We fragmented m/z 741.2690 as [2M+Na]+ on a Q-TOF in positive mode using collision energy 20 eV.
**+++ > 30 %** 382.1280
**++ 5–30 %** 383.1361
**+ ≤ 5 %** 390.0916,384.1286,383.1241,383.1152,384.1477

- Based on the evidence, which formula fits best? C17H18FN5O3
